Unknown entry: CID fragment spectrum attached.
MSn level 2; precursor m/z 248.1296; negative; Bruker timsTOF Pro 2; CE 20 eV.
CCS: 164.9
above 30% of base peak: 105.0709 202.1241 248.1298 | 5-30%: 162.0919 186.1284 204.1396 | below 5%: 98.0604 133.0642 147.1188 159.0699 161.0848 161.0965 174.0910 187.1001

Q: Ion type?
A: [M-H]-
Q: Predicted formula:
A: C14H19NO3
Q: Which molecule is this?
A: 2-[1-(4-ethylphenyl)-N-methylformamido]butanoic acid
Q: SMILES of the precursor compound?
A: CCc1ccc(C(=O)N(C)C(CC)C(=O)O)cc1
